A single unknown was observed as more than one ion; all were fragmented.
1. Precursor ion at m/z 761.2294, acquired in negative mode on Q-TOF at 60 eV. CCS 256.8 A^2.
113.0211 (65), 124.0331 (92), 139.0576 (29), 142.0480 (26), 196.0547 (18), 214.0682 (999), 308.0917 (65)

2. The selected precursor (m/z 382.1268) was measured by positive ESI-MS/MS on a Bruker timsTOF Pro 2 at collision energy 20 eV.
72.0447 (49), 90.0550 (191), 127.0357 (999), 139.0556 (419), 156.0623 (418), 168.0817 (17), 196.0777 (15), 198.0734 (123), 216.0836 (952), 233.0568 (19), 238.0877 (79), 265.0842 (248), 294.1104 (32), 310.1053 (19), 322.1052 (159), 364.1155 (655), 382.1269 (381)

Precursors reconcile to 381.1183 from 761.2294 as [2M-H]-, 381.1195 from 382.1268 as [M+H]+.
- What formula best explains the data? C19H18F3NO4
- Major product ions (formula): from the [M+H]+ precursor, 364.1155 C19H17F3NO3+, 216.0836 C10H12F2NO2+, 156.0623 C8H8F2N+, 139.0556 C8H8FO+, 127.0357 C7H5F2+
- Structure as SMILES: COc1ccc(CC(=O)N(CCC(=O)O)Cc2ccc(F)c(F)c2)cc1F
- Name: 3-{N-[(3,4-difluorophenyl)methyl]-2-(3-fluoro-4-methoxyphenyl)acetamido}propanoic acid
